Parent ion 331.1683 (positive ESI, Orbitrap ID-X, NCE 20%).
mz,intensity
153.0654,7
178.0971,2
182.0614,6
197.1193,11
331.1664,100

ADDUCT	[M+H]+
NEUTRAL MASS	330.1604
CANDIDATE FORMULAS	C13H28F2N2OS2 (-0.3 ppm), C13H28FO6P (+0.8 ppm), C8H21ClF2N10 (+0.9 ppm), C13H20F2N6O2 (-1.7 ppm), C16H19FN6O (+1.8 ppm); 24 CHNOPSFCl formulas within 5 ppm
FORMULA	C16H19FN6O
PRECURSOR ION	C16H20FN6O+
SMILES	Cc1ncnc(N2CCN(C(=O)c3cc(C4CC4)[nH]n3)CC2)c1F
